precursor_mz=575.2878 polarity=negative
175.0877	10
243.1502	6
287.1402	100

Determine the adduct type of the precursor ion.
[2M-H]-
Give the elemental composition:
C16H20N2O3
Write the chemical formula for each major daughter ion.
287.1402 C16H19N2O3-, 243.1502 C15H19N2O-, 175.0877 C10H11N2O-
Structure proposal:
CCc1cccc(C(=O)NC2CC3CC(C(=O)O)CC32)n1
Instrument:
Bruker timsTOF Pro 2
Which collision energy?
stepped 20/40/60 eV
Collision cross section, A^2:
236.6
